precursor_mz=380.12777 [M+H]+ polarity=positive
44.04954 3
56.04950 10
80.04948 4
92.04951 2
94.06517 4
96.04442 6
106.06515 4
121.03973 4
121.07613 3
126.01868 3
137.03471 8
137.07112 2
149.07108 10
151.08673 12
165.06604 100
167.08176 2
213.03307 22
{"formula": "C17H21N3O5S", "fragments": "213.03307 C8H9N2O3S+; 151.08673 C8H11N2O+; 149.07108 C8H9N2O+; 94.06517 C6H8N+; 56.04950 C3H6N+", "smiles": "c1ccc(OCCNS(=O)(=O)c2cc3n(c2)CCCNC3=O)c(OC)c1", "instrument": "Orbitrap ID-X", "collision_energy": "60% (normalized)"}
